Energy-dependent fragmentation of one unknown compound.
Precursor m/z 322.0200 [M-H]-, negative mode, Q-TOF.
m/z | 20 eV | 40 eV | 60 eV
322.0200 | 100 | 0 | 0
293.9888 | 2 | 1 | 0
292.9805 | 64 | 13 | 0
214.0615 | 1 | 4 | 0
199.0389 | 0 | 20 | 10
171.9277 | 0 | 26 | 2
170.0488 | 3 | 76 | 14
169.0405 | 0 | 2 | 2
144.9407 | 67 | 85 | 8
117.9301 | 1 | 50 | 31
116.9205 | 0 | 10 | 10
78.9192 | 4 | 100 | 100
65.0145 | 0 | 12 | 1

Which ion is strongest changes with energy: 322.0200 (C13H13BrN3O2-) at the low end, 78.9192 (Br-) at the high end.
{"fragments": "292.9805 C11H8BrN3O2-; 171.9277 C4HBrN2O-; 144.9407 C3H2BrN2-; 78.9192 Br-; 65.0145 C3HN2-", "formula": "C13H14BrN3O2", "smiles": "CCOc1ccc(NC(=O)c2[nH]ncc2Br)cc1C"}
